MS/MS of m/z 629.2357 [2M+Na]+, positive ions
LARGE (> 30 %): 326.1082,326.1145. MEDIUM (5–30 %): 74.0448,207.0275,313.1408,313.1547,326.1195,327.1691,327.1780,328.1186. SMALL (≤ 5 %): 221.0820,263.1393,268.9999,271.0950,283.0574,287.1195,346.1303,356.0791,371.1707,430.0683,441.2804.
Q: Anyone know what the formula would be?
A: C15H17N3O4
Q: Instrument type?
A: Bruker timsTOF Pro 2
Q: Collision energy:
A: 20/40/60 eV combined
